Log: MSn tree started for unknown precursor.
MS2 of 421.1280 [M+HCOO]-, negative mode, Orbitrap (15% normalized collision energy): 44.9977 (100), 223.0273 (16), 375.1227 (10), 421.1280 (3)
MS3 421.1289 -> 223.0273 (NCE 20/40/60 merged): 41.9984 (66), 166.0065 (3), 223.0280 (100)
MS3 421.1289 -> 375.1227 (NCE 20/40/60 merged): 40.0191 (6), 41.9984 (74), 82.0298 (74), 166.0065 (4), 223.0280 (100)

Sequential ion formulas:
C19H22ClN4O5- -(C9H14N2O3)-> C10H8ClN2O2-
C19H22ClN4O5- -(CH2O2)-> C18H20ClN4O3-
{"formula": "C18H21ClN4O3", "smiles": "Cc1cc(C2CCCN2C(=O)CNC(=O)NCc2ccc(Cl)cc2)no1"}
